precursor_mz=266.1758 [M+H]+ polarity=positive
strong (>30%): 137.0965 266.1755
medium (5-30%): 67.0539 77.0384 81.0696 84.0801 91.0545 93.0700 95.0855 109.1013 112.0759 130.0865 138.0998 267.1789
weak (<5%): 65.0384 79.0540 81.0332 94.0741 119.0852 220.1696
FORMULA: C15H23NO3
SMILES: CC1CCC(=CC(=O)N2CCC(C)(C(=O)O)C2)CC1
INSTRUMENT: Bruker timsTOF Pro 2
COLLISION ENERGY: 20/40/60 eV combined
CCS: 165.2
